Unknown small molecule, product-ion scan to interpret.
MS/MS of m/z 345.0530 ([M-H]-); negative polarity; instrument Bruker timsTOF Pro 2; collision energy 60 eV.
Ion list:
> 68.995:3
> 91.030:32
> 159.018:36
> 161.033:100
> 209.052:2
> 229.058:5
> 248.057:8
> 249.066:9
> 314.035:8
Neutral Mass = 346.0599
Precursor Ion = C14H12F3N2O3S-
Fragments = 314.035 C13H9F3N2O2S-, 161.033 C6H4F3N2-, 159.018 C6H2F3N2-, 91.030 C5H3N2-
Formula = C14H13F3N2O3S
Rdbe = 8
Groups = methoxy; sulfonamide; benzene ring; pyridine; trifluoromethyl
Smiles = COCc1cccc(S(=O)(=O)Nc2cccc(C(F)(F)F)n2)c1
